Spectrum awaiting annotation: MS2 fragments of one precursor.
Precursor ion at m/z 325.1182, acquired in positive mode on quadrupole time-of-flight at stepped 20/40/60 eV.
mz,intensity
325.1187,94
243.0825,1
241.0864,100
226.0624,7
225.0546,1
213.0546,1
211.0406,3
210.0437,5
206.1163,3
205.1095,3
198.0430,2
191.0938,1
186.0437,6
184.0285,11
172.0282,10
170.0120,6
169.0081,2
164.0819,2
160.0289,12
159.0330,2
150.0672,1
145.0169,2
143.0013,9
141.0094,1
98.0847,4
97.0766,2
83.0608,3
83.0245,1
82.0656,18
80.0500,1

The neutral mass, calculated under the [M+H]+ assumption, is 325.1182 - 1.0073 = 324.1109 Da.
Accurate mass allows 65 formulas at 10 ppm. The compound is C13H17ClN6O2 (+2.4 ppm, 8 rings plus double bonds).
Breaking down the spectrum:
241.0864 C10H14ClN4O+, loss of C3H4N2O
184.0285 C7H7ClN3O+, loss of C6H11N3O
172.0282 C6H7ClN3O+, loss of C7H11N3O
160.0289 C5H7ClN3O+, loss of C8H11N3O
82.0656 C5H8N+, loss of C8H10ClN5O2
Substructures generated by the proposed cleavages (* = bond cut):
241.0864 *C1CN(c2nc(OC)ncc2Cl)CCN1C
160.0289 *N(*)c1nc(OC)ncc1Cl
Confirmed: COc1ncc(Cl)c(N2CCN(C)C(c3nc(C)no3)C2)n1 (C13H17ClN6O2).
